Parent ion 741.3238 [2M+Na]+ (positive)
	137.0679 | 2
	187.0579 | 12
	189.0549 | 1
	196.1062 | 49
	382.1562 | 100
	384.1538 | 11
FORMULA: C19H25N3O2S
SMILES: Cc1ccc(C(NC(=O)CN(C)CC(=O)N(C)C)c2cccs2)cc1
INSTRUMENT: Bruker timsTOF Pro 2
COLLISION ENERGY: 60 eV
CCS: 276.2
